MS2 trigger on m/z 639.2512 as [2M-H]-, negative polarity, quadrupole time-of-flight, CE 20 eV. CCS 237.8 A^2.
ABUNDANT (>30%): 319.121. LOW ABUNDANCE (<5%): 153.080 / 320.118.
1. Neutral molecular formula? C15H17FN4O3
2. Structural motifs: amide, methoxy, benzene ring, aryl fluoride
3. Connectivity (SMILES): COc1ccc(F)cc1CC(=O)NC1CCOC1c1ncn[nH]1
4. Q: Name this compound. 2-(5-fluoro-2-methoxyphenyl)-N-[(2R,3S)-2-(1H-1,2,4-triazol-5-yl)oxolan-3-yl]acetamide
